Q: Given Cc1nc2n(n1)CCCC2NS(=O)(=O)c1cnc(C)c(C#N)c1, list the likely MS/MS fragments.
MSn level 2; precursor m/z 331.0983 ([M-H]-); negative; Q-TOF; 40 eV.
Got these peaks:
<peaks>
<117.0461, 999> C7H5N2-
<82.0413, 290> C3H4N3-
<196.0188, 164> C7H6N3O2S-
<132.0569, 127> C7H6N3-
<181.0081, 124> C7H5N2O2S-
<149.0831, 60> C7H9N4-
<136.0098, 41> C6H4N2S-
<104.0372, 37> C6H4N2-
<133.0408, 34>
<331.0986, 26> C14H15N6O2S-
<164.0055, 22>
</peaks>
